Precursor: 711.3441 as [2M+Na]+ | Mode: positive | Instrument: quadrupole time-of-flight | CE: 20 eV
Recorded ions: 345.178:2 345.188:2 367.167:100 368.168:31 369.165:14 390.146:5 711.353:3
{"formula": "C16H28N2O4S", "precursor_ion": "C32H56N4NaO8S2+"}
